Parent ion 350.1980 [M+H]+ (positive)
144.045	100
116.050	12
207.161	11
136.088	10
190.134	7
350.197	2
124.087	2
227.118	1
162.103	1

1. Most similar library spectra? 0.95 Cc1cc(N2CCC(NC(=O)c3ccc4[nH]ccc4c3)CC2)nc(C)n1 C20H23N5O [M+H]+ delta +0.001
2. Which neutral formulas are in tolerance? C20H23N5O (+1.3 ppm), C16H31NO5S (-4.5 ppm), C14H25F2N5O3 (-5.2 ppm), C14H28ClN5O3 (+7.6 ppm), C17H27N5OS (-8.3 ppm); 30 CHNOPSFCl formulas within 10 ppm
3. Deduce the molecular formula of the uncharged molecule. C20H23N5O
4. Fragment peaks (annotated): 207.161 C11H19N4+, 144.045 C9H6NO+, 116.050 C8H6N+
5. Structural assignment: Cc1cc(N2CCC(NC(=O)c3ccc4cc[nH]c4c3)CC2)nc(C)n1
6. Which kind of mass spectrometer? Bruker timsTOF Pro 2
7. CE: 40 eV
8. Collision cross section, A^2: 195.9
